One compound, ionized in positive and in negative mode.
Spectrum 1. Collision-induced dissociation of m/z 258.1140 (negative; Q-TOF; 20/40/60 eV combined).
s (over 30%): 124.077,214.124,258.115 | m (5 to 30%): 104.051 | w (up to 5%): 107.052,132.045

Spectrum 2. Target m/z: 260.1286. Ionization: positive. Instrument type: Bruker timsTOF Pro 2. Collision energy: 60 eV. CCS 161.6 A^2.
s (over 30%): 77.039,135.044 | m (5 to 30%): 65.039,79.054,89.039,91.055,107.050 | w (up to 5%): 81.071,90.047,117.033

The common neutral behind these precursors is 259.1213 from 258.1140 as [M-H]-; 259.1213 from 260.1286 as [M+H]+.
{"formula": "C15H17NO3", "fragments": "from the [M-H]- precursor, 214.124 C14H16NO-; 124.077 C7H10NO-; 104.051 C7H6N-", "smiles": "O=C(O)c1cccc(CNC(=O)C2CC2C2CC2)c1"}
